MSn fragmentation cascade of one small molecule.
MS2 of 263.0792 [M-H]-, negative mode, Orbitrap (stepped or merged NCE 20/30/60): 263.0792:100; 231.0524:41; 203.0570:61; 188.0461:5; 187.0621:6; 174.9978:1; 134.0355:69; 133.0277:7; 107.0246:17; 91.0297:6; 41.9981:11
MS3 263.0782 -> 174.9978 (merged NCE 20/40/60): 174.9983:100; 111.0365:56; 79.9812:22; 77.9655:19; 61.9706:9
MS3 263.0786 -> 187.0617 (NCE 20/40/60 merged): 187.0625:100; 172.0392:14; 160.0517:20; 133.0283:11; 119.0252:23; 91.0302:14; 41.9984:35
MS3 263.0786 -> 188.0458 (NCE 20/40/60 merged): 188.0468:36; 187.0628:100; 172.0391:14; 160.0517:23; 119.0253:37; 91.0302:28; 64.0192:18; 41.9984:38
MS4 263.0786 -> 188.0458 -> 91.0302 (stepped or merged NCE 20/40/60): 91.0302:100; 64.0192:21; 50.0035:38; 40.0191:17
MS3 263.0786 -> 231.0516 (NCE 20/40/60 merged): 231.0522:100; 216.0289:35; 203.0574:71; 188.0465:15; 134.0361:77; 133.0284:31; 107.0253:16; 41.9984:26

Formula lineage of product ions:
C11H11N4O4- -(C2H4O3)-> C9H7N4O-
C11H11N4O4- -(C2H5NO2)-> C9H6N3O2-
C11H11N4O4- -(CH4O)-> C10H7N4O3-
- Molecular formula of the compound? C11H12N4O4
- Canonical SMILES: COC(=O)C(C)NC(=O)c1ccc2[nH]c(=O)[nH]c2n1
